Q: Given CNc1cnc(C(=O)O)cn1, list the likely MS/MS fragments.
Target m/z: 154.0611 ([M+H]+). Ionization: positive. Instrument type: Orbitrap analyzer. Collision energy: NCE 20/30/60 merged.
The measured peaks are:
(42.0337 : 2) / (52.0180 : 13) / (54.0336 : 50) / (66.0209 : 53) / (81.0445 : 95) / (110.0711 : 3) / (126.0661 : 59) / (136.0505 : 40) / (154.0611 : 100)
